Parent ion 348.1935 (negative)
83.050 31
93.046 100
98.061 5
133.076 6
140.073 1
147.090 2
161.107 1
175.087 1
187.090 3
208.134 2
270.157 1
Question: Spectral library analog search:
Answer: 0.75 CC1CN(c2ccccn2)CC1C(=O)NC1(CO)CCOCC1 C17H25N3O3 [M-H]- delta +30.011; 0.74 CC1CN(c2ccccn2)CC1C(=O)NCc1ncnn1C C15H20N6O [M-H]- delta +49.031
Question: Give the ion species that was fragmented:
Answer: [M+HCOO]-
Question: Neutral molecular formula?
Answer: C17H25N3O2
Question: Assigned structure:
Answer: O=C(NCC1(CO)CCC1)C1CN(c2ccccn2)CC1C
Question: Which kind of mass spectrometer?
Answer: Bruker timsTOF Pro 2
Question: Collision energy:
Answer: 60 eV
Question: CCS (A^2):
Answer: 189.3
